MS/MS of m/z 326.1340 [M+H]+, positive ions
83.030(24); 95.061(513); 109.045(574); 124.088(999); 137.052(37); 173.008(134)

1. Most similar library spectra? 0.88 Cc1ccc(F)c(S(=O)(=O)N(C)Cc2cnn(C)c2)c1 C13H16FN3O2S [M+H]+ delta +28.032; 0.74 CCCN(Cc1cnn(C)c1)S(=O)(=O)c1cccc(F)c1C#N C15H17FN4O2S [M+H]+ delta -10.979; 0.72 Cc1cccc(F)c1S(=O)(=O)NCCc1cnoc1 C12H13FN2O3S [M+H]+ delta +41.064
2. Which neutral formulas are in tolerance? C15H20FN3O2S (+2.1 ppm), C12H18F3N3O4 (+5.5 ppm), C15H15N7O2 (-6.1 ppm), C16H21FNO3P (+7.4 ppm), C13H24ClNO6 (-7.7 ppm); 46 CHNOPSFCl formulas within 10 ppm
3. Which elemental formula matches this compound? C15H20FN3O2S
4. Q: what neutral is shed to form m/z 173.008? C8H15N3
5. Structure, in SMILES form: CCCN(Cc1cnn(C)c1)S(=O)(=O)c1cc(C)cc(F)c1
6. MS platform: Bruker timsTOF Pro 2
7. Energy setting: 40 eV
8. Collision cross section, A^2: 180.7
